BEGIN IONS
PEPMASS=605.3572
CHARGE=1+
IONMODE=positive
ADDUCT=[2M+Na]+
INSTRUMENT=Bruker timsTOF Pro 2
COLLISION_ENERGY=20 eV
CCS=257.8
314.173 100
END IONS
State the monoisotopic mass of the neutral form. 291.1834. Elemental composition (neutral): C17H25NO3. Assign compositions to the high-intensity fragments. 314.173 C17H25NNaO3+.
